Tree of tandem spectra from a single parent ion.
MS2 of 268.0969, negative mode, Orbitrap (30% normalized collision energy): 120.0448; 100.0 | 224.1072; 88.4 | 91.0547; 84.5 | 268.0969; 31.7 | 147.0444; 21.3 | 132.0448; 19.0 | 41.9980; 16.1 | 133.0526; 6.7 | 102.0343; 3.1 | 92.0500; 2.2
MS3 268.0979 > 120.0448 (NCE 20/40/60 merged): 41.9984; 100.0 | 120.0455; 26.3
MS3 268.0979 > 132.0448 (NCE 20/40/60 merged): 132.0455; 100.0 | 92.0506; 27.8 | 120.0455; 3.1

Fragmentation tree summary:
C16H14NO3- -(C9H8O2)-> C7H6NO-
C16H14NO3- -(C8H8O2)-> C8H6NO-
What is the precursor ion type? [M-H]-. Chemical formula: C16H15NO3. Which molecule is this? N-Benzoyl-l-phenylalanine. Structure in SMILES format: O=C(NC(Cc1ccccc1)C(=O)O)c1ccccc1. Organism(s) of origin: Penicillium brevicompactum.
